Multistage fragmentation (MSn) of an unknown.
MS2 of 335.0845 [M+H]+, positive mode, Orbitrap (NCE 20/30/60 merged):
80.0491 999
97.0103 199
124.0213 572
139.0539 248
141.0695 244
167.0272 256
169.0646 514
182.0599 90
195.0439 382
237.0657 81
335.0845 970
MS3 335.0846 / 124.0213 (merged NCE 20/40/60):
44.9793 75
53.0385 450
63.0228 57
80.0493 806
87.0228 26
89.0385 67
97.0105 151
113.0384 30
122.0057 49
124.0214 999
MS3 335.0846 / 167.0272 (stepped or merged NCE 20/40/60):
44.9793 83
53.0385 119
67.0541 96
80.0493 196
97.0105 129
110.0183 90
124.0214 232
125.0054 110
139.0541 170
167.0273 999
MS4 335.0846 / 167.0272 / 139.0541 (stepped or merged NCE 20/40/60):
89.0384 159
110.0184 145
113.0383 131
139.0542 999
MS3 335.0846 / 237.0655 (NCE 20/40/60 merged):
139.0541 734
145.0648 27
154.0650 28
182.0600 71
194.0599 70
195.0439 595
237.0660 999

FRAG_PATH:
C19H15N2O2S+, minus C13H9NO2 gives C6H6NS+
C19H15N2O2S+, minus C12H8O gives C7H7N2OS+
C19H15N2O2S+, minus C5H6S gives C14H9N2O2+
What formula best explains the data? C19H14N2O2S. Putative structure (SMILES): c1ccc2ccc3oc(C(=O)NN=Cc4sccc4C)cc3c2c1.
